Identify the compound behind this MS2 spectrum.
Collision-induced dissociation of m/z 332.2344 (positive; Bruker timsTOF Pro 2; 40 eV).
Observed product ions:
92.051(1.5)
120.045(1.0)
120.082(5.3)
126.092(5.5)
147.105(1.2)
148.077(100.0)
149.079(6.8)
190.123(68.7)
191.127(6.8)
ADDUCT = [M+H]+
NEUTRAL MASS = 331.2260
PRECURSOR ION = C19H30N3O2+
FRAGMENTS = 190.123 C12H16NO+; 148.077 C9H10NO+; 126.092 C7H12NO+; 120.082 C8H10N+
FORMULA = C19H29N3O2
RDBE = 7
GROUPS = amide, lactam, aniline nitrogen, benzene ring
NAME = 4-[ethyl(propan-2-yl)amino]-N-[1-(2-oxopyrrolidin-1-yl)propan-2-yl]benzamide
SMILES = CCN(c1ccc(C(=O)NC(C)CN2CCCC2=O)cc1)C(C)C
